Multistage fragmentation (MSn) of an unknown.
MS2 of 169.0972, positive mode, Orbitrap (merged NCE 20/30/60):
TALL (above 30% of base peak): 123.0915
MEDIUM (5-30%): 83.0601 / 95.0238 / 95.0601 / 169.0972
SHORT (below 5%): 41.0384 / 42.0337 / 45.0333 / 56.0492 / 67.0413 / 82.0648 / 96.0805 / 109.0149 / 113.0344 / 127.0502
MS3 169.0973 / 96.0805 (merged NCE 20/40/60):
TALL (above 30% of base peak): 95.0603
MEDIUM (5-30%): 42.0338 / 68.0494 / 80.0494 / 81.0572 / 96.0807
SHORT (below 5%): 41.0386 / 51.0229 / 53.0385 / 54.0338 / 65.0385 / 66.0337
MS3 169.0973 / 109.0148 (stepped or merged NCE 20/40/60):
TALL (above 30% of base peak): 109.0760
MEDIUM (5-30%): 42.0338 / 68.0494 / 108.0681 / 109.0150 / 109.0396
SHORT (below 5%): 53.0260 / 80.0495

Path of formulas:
C8H13N2O2+, minus C3H10N gives C5H3NO2+
1. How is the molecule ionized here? [M+H]+
2. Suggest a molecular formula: C8H12N2O2
3. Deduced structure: CCC(C(=O)O)n1nccc1C
